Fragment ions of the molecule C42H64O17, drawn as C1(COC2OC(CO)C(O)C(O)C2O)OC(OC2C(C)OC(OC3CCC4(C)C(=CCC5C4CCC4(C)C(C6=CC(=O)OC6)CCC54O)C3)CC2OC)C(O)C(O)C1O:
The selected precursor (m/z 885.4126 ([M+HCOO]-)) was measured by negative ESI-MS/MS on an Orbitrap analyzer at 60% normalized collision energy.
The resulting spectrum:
30-100%: 59.0135 71.0135 73.0292 85.0292 101.0241 | 5-30%: 83.0135 87.0084 89.0241 95.0136 97.0292 99.0085 113.0242
